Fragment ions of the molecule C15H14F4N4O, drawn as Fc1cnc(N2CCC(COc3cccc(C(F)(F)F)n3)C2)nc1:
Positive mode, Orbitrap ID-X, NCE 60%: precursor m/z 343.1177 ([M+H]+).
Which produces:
+++ over 30%: 91.0544, 126.0466 [C5H5FN3+], 152.0625
++ 5 to 30%: 55.0543 [C4H7+], 114.0467 [C4H5FN3+], 138.0462 [C6H5FN3+], 180.0943
